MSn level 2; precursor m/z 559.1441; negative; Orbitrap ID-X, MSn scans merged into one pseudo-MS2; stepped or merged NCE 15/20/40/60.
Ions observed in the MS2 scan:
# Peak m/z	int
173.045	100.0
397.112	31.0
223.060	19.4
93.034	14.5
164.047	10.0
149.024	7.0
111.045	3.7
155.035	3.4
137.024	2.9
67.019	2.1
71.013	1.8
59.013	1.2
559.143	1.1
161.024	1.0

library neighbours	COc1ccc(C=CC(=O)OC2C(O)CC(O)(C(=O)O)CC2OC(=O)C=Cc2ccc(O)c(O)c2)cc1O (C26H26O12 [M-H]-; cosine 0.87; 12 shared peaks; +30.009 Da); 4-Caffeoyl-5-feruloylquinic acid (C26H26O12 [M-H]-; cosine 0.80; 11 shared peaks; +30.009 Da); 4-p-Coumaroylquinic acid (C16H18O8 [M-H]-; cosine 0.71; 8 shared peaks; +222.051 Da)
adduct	[M-H]-
formula	C27H28O13
fragments	397.112 C18H21O10-, 223.060 C11H11O5-, 173.045 C7H9O5-, 164.047 C9H8O3-, 93.034 C6H5O-
class	Alcohols and polyols
np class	Shikimates and Phenylpropanoids / Phenylpropanoids (C6-C3)
smiles	COc1cc(C=CC(=O)OC2C(O)CC(O)(C(=O)O)CC2OC(=O)C=Cc2ccc(O)c(O)c2)cc(OC)c1O
name	5-O-caffeoyl-4-O-sinapoylquinic acid
reported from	Gardenia jasminoides
